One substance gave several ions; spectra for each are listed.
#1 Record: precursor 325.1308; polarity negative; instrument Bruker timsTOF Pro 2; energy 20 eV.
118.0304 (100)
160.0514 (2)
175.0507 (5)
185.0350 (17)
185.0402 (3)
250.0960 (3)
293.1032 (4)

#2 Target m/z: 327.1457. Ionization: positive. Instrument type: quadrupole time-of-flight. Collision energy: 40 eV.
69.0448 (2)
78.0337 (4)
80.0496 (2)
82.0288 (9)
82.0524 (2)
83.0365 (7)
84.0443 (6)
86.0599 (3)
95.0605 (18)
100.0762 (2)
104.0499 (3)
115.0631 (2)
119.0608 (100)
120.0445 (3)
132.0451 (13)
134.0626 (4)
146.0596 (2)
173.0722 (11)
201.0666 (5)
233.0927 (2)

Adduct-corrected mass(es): 326.1381 from 325.1308 as [M-H]-, 326.1384 from 327.1457 as [M+H]+.
Write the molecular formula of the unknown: C17H18N4O3
Interpreted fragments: from the [M-H]- precursor, 293.1032 C16H13N4O2-; 185.0350 C10H5N2O2-; 175.0507 C9H7N2O2-; 118.0304 C7H4NO-
Propose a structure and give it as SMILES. COC1CC(c2ncc[nH]2)N(C(=O)COc2ccccc2C#N)C1
